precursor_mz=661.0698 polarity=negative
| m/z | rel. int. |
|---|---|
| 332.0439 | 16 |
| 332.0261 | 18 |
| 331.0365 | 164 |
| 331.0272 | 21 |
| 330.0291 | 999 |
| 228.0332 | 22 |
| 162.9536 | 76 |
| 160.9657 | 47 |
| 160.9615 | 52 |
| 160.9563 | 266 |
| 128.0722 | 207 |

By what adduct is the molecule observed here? [2M-H]-. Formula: C14H15Cl2NO4. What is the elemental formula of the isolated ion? C28H29Cl4N2O8-. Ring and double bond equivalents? 7. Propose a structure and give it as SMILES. O=C(O)C1CCN(C(=O)COc2cc(Cl)cc(Cl)c2)CC1. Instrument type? Bruker timsTOF Pro 2. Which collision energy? 40 eV. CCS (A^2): 252.9.
